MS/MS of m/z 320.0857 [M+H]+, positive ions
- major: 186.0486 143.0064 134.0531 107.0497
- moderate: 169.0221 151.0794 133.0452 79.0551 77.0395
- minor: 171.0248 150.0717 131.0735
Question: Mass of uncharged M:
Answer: 319.0775
Question: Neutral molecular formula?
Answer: C17H15ClFNO2
Question: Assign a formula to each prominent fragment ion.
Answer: 186.0486 C9H10ClFN+, 171.0248 C11H4FO+, 169.0221 C9H7ClF+, 151.0794 C9H10FN+, 143.0064 C7H5ClF+, 134.0531 C9H7F+, 133.0452 C9H6F+
Question: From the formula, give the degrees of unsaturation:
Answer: 10
Question: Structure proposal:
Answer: O=C(Cc1ccccc1O)NC1CC1c1ccc(Cl)c(F)c1
Question: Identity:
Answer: N-[(1R,2S)-2-(4-chloro-3-fluorophenyl)cyclopropyl]-2-(2-hydroxyphenyl)acetamide
Question: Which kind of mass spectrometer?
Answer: Bruker timsTOF Pro 2
Question: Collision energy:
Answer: 40 eV
Question: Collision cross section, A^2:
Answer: 180.1
